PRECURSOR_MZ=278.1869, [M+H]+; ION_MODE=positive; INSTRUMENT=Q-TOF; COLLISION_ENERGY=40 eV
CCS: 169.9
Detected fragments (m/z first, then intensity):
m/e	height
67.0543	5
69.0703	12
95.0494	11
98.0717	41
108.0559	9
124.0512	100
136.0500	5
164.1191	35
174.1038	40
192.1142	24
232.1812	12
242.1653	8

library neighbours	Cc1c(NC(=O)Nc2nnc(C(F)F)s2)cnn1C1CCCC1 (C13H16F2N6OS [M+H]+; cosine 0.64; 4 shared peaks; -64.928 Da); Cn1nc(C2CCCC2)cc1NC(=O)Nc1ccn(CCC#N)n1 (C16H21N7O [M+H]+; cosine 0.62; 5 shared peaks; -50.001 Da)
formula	C15H23N3O2
groups	amide; alcohol; pyrazole
name	N-[1-(1-cyclopropylethyl)-5-methyl-1H-pyrazol-3-yl]-1-hydroxycyclopentane-1-carboxamide
smiles	Cc1cc(NC(=O)C2(O)CCCC2)nn1C(C)C1CC1
